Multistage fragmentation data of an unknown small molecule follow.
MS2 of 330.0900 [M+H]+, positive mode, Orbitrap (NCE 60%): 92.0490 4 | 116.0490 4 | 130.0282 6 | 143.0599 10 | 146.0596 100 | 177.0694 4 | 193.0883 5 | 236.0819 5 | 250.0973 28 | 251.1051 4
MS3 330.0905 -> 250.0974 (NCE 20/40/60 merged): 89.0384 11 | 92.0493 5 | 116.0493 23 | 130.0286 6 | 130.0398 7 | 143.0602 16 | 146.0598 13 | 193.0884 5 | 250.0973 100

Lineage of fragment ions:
C16H16N3O3S+ -(CH4O2S)-> C15H12N3O+
Molecular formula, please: C16H15N3O3S
Resolved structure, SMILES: Cc1nn(-c2ccc(NS(C)(=O)=O)cc2)c(=O)c2ccccc12
